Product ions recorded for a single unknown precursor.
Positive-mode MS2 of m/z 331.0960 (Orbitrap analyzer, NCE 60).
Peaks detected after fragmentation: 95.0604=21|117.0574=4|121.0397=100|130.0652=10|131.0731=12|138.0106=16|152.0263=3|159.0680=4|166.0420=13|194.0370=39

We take [M+H]+, so the intact neutral weighs 331.0960 - 1.0073 = 330.0887 Da.
41 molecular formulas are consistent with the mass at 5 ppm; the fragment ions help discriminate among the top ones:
C11H12F2N6O4 -0.3 ppm, 100%
C16H15ClN4O2 +1.1 ppm, 100%
C11H16Cl2N8 +3.7 ppm, 100%
Both C16H15ClN4O2 and C11H16Cl2N8 account for the product ions equally. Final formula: C16H15ClN4O2 (+1.1 ppm, RDBE 11).
Fragment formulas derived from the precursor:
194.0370 C10H9ClNO+, loss of C6H7N3O
166.0420 C9H9ClN+, loss of C7H7N3O2
138.0106 C7H5ClN+, loss of C9H11N3O2
131.0731 C9H9N+, loss of C7H7ClN3O2
130.0652 C9H8N+, loss of C7H8ClN3O2
121.0397 C6H5N2O+, loss of C10H11ClN2O
95.0604 C5H7N2+, loss of C11H9ClN2O2
Matched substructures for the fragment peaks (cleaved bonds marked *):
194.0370 *C1CC(=O)N(c2ccc(Cl)cc2)C1
138.0106 *CN(*)c1ccc(Cl)cc1
121.0397 *C(=O)Nc1cccnc1
95.0604 *Nc1cccnc1
Confirmed: O=C(Nc1cccnc1)NC1CC(=O)N(c2ccc(Cl)cc2)C1 (C16H15ClN4O2).
